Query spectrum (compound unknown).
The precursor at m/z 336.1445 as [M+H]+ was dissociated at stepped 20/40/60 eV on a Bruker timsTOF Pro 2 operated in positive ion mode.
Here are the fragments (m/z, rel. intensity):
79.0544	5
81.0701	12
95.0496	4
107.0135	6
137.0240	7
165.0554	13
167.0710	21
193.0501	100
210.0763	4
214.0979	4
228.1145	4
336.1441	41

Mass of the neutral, [M+H]+ basis: 336.1445 - 1.0073 = 335.1372 Da
The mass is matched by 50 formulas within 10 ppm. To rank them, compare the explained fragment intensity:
C17H21NO6 +1.0 ppm, 100%
C18H17N5O2 -3.0 ppm, 100%
C9H19FN9O2P -3.3 ppm, 100%
C16H22N3O3P -7.9 ppm, 98%
Equally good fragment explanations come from C17H21NO6 and C18H17N5O2. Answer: C17H21NO6, with +1.0 ppm error and RDBE 8.
With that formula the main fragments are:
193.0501 C10H9O4+, loss of C7H13NO2
167.0710 C9H11O3+, loss of C8H11NO3
165.0554 C9H9O3+, loss of C8H13NO3
137.0240 C7H5O3+, loss of C10H17NO3
107.0135 C6H3O2+, loss of C11H19NO4
81.0701 C6H9+, loss of C11H13NO6
79.0544 C6H7+, loss of C11H15NO6
Annotation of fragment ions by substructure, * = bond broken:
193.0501 *C(=O)c1cc(OC)c2c(c1)OCCO2
167.0710 *c1cc(OC)c2c(c1)OCCO2
165.0554 *c1cc(OC)c2c(c1)OCCO2
81.0701 *C1CCC(*)CC1
These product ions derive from COc1cc(C(=O)NC2CCC(C(=O)O)CC2)cc2c1OCCO2, molecular formula C17H21NO6.
